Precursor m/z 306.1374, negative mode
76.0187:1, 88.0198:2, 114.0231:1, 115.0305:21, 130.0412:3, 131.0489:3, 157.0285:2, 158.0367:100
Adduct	[M-H]-
Neutral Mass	307.1433
Formula	C17H17N5O
Fragments	158.0367 C8H4N3O-, 115.0305 C7H3N2-
Rdbe	12
Smiles	O=C(Nc1cccc2[nH]cnc12)c1ccc(N2CCCC2)nc1
Instrument	Bruker timsTOF Pro 2
Collision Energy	60 eV
Ccs	180.4
